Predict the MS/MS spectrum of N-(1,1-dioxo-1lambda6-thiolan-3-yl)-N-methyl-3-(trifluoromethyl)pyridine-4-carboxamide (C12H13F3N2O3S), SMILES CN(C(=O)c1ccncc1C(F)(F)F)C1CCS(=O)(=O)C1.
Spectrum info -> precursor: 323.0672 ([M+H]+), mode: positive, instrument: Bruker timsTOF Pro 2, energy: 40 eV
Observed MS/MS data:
M/Z | Relative intensity
:--- | :---
174.0160 | 1000
146.0212 | 922
161.0720 | 455
161.0450 | 349
119.0130 | 221
229.0581 | 207
148.0366 | 158
185.0517 | 114
201.0665 | 107
229.0685 | 93
166.0514 | 86
162.0532 | 82
257.0875 | 60
133.0766 | 60
135.0538 | 37
205.0587 | 37
189.1042 | 32
102.0388 | 24
Ion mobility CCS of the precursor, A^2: 162.7
